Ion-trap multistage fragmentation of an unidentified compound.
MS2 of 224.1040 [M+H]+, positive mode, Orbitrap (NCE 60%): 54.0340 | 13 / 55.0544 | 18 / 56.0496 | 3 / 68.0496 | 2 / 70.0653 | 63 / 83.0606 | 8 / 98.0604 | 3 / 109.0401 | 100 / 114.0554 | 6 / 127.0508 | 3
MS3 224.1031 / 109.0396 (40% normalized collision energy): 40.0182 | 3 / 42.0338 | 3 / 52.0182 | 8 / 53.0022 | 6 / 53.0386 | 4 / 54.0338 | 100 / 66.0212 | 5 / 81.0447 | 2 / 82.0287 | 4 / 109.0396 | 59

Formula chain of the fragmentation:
C10H14N3O3+, minus C5H9NO2 gives C5H5N2O+
Question: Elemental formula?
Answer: C10H13N3O3
Question: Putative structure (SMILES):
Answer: Cn1nccc1C(=O)N1CCCC1C(=O)O
